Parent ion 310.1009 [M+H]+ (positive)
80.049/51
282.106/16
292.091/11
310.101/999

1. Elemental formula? C17H15N3OS
2. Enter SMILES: Cc1ccc(-c2csc(NC(=O)c3ccncc3)n2)cc1C
3. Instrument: Orbitrap ID-X
4. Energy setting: 20% (normalized)
